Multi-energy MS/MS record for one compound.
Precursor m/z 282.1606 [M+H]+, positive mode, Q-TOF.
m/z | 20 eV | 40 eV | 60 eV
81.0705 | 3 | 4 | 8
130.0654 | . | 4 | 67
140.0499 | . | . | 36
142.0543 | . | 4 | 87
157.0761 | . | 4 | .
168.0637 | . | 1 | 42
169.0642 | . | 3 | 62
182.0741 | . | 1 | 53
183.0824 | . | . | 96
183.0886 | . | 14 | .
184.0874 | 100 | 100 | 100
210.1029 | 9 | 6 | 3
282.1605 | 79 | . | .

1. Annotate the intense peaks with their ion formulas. 184.0874 C11H10N3+, 140.0499 C10H6N+
2. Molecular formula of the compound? C17H19N3O
3. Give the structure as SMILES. Cc1ccc2ncc(C#N)c(NC3CC(O)C3(C)C)c2c1
